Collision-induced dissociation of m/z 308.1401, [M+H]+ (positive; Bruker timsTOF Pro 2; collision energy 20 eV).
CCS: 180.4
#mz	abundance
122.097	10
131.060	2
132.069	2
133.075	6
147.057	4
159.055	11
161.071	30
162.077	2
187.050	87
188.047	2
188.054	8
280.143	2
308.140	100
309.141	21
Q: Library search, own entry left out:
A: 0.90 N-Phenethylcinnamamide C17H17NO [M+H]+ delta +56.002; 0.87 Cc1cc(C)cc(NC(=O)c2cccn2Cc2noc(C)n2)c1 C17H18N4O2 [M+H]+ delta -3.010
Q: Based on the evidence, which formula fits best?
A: C18H17N3O2
Q: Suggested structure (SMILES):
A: c12ccccc1n(CC(=O)Nc1cc(C)cc(C)c1)c(=O)cn2
